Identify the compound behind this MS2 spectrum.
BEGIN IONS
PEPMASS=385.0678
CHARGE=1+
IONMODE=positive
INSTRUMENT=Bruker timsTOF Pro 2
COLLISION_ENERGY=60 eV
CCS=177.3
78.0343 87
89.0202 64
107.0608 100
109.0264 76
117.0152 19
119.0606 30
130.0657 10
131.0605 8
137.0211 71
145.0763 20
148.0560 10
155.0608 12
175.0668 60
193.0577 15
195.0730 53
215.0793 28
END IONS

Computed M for [M+H]+: 385.0678 - 1.0073 = 384.0605
10 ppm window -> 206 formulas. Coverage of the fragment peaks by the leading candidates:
C11H9F5N6O4 -0.1 ppm, 100%
C17H10F2N6OS +0.1 ppm, 100%
C16H12ClF3N4O2 +1.1 ppm, 100%
C11H12N8O6S +1.2 ppm, 100%
C14H9ClN10O2 +1.8 ppm, 100%
Fragment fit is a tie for C16H12ClF3N4O2 and C11H9F5N6O4. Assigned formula C16H12ClF3N4O2 (+1.1 ppm, RDBE 11).
Fragment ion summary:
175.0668 C10H8FN2+, loss of C6H5ClF2N2O2
109.0264 C4H4F3+, loss of C12H9ClN4O2
107.0608 C6H7N2+, loss of C10H6ClF3N2O2
89.0202 C4H3F2+, loss of C12H10ClFN4O2
78.0343 C5H4N+, loss of C11H9ClF3N3O2
Portions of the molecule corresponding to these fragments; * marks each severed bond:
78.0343 *c1ccccn1
The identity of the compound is FC(F)(F)C1(c2nc(-c3ccc(Cl)o3)no2)CCN(c2ccccn2)C1, formula C16H12ClF3N4O2.
